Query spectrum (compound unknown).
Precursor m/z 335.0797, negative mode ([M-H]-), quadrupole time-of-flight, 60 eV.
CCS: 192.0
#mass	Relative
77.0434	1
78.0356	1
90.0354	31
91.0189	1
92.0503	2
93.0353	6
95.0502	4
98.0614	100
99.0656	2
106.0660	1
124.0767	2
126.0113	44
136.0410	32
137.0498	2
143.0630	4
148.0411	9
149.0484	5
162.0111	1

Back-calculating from [M-H]-, 335.0797 + 1.0073 yields a neutral mass of 336.0870 Da.
Of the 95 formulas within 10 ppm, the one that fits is C16H17ClN2O4 (-2.1 ppm, RDBE 9).
Interpreting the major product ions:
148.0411 C8H6NO2-, loss of C8H10ClNO2
136.0410 C7H6NO2-, loss of C9H10ClNO2
126.0113 C6H5ClN-, loss of C10H11NO4
98.0614 C5H8NO-, loss of C11H8ClNO3
95.0502 C6H7O-, loss of C10H9ClN2O3
93.0353 C6H5O-, loss of C10H11ClN2O3
90.0354 C6H4N-, loss of C10H12ClNO4
Structure: CN(C(=O)C1(C(=O)O)CC1)C1CCN(c2ccccc2Cl)C1=O (C16H17ClN2O4).
Exact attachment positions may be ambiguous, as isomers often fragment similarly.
